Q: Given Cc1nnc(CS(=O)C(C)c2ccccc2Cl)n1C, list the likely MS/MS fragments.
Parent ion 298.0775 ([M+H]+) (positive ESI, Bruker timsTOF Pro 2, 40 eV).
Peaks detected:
intense (above 30% of base peak) | 111.079
moderate (5-30%) | 160.054 [C5H10N3OS+]
faint (below 5%) | 142.044 [C5H8N3S+]; 103.055 [C8H7+]; 139.031 [C8H8Cl+]
Ion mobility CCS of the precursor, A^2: 159.7
